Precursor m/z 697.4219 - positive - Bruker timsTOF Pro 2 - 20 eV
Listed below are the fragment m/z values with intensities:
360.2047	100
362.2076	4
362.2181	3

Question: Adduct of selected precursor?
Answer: [2M+Na]+
Question: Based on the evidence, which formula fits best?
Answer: C21H27N3O
Question: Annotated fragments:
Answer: 360.2047 C21H27N3NaO+
Question: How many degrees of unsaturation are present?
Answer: 10
